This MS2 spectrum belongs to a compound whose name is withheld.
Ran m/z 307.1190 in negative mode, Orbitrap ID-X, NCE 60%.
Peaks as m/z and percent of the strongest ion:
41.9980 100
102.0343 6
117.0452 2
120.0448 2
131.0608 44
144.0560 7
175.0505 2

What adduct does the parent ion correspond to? [M-H]-. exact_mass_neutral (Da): 308.1273. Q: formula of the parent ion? C17H15N4O2-. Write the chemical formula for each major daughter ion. 144.0560 C8H6N3-, 131.0608 C8H7N2-, 41.9980 CNO-. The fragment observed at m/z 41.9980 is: CNO-. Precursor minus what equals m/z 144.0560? C9H9NO2. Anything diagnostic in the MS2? 41.9980 = cyanate. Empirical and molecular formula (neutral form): C17H16N4O2. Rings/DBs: 12. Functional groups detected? amide, benzene ring, imidazole. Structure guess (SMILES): NC(=O)Cn1c(CNC(=O)c2ccccc2)nc2ccccc21.
